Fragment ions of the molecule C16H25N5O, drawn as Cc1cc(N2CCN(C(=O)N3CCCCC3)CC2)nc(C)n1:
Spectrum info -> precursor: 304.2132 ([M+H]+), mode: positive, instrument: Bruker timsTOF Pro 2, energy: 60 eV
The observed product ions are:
150.105:100[C8H12N3+] 123.093:79[C7H11N2+] 109.077:74[C6H9N2+] 69.071:50[C5H9+] 108.069:49[C6H8N2+] 122.084:48[C7H10N2+] 136.089:38[C7H10N3+] 181.134:35[C10H17N2O+] 112.077:34[C6H10NO+] 83.060:26[C4H7N2+] 70.065:22[C4H8N+] 107.061:22[C6H7N2+] 92.051:20[C6H6N+] 82.065:17[C5H8N+] 150.068:14 84.082:14[C5H10N+] 124.088:14[C6H10N3+] 68.050:14[C4H6N+] 125.070:13[C6H9N2O+] 80.049:12[C5H6N+]
